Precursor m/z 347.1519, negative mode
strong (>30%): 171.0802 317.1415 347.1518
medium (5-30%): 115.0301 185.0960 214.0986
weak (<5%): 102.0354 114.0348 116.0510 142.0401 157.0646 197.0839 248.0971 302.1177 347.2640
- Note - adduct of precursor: [M-H]-
- What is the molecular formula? C20H20N4O2
- Which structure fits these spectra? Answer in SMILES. CCc1nc(-c2ccc(C(=O)NC3(c4ccccc4)COC3)cc2)n[nH]1
- MS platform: Bruker timsTOF Pro 2
- Energy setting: stepped 20/40/60 eV
- Collision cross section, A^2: 197.9
